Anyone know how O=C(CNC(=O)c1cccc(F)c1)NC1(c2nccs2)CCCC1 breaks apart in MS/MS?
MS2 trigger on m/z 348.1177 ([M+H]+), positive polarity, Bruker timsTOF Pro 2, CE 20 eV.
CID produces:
152.0536:100 348.1177:24 180.0464:9 169.0796:4
Ion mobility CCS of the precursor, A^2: 178.7
